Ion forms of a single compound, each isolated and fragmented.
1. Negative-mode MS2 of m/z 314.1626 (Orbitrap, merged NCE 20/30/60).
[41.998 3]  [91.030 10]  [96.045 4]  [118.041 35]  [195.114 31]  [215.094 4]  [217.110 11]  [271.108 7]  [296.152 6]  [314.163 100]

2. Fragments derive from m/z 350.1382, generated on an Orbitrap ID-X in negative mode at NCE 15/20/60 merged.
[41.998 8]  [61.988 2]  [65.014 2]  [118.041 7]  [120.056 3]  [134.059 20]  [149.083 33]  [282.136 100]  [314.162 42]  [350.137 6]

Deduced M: 315.1699 from 314.1626 as [M-H]-; 315.1688 from 350.1382 as [M+Cl]-.
formula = C16H21N5O2
fragments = from the [M+Cl]- precursor, 314.162 C16H20N5O2-, 282.136 C15H16N5O-, 149.083 C7H9N4-, 118.041 C6H4N3-, 41.998 CNO-
smiles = c1ccn2c(C(NC(=O)C3CCCC(=O)N3)C(C)C)nnc2c1
